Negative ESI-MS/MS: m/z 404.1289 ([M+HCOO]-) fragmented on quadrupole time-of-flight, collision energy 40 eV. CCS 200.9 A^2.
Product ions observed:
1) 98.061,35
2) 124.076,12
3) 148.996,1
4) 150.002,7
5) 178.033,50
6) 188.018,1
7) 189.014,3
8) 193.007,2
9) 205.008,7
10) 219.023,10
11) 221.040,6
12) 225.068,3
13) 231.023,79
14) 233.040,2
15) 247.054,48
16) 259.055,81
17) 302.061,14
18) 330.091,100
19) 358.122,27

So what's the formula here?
C18H21N3O3S
Please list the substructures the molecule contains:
amide, lactam, thioether, benzene ring
Proposed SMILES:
O=C1CCSc2ccc(C(=O)N3CC(NC(=O)C4CCC4)C3)cc2N1
